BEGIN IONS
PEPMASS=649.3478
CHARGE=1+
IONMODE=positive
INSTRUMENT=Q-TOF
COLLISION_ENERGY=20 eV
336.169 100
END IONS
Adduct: [2M+Na]+
Formula: C18H23N3O2
